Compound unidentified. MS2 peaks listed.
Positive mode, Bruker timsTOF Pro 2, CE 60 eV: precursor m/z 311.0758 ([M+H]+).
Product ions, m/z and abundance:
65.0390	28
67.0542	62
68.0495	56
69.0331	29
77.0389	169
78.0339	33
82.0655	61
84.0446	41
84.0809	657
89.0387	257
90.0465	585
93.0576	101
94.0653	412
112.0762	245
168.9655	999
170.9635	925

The [M+H]+ assignment implies a neutral mass of 311.0758 - 1.0073 = 310.0685 Da.
Elemental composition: C14H19BrN2O, +1.4 ppm, RDBE 6.
Which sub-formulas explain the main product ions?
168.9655 C7H6Br+, loss of C7H14N2O
112.0762 C6H10NO+, loss of C8H10BrN
94.0653 C6H8N+, loss of C8H12BrNO
90.0465 C7H6+, loss of C7H14BrN2O
89.0387 C7H5+, loss of C7H15BrN2O
84.0809 C5H10N+, loss of C9H10BrNO; tetrahydropyridinium (piperidine type)
77.0389 C6H5+, loss of C8H15BrN2O; phenyl
Substructures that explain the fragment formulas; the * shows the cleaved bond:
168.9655 *Cc1ccccc1Br
112.0762 *C(=O)C1CCNCC1
90.0465 *Cc1ccccc1*
89.0387 *Cc1ccccc1*
Taken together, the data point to N-[(2-bromophenyl)methyl]-N-methylpiperidine-4-carboxamide (C14H19BrN2O; CN(Cc1ccccc1Br)C(=O)C1CCNCC1).
